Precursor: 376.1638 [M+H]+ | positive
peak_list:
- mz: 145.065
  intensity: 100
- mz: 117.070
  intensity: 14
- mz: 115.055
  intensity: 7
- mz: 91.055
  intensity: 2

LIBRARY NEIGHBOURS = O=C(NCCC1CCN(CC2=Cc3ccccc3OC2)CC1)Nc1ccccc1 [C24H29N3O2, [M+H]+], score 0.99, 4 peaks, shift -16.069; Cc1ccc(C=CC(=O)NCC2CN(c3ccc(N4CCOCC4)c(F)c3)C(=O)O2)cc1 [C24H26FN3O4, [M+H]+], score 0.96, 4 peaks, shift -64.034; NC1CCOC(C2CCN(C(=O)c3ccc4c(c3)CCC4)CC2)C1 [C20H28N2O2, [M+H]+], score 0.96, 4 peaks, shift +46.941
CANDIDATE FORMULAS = C15H26FN5OS2 (+0.6 ppm), C17H30ClN3S2 (-1.2 ppm), C20H20F3N3O (+1.8 ppm); 82 CHNOPSFCl formulas within 10 ppm
FORMULA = C20H20F3N3O
PRECURSOR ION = C20H21F3N3O+
DIAGNOSTIC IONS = 91.055 = benzyl/tropylium
GROUPS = amide; benzene ring; pyridine; piperazine; trifluoromethyl
SMILES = O=C(c1ccc2c(c1)CCC2)N1CCN(c2ccc(C(F)(F)F)cn2)CC1
INSTRUMENT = Bruker timsTOF Pro 2
COLLISION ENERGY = 40 eV
CCS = 185.3
